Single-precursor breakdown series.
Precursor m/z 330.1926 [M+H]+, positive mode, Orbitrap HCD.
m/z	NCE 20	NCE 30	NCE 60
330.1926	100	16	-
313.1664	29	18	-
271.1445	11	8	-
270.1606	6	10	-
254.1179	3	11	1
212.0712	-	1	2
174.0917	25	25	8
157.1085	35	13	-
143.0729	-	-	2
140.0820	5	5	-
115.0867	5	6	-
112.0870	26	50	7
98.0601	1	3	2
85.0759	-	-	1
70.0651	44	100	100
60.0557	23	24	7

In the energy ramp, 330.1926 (C17H24N5O2+) starts as the base peak and 70.0651 (C4H8N+) ends as it.
{"formula": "C17H23N5O2", "name": "H-Arg-4MbetaNA", "smiles": "C(N)(N)=NCCCC(N)C(=O)Nc1cc(OC)c2ccccc2c1"}
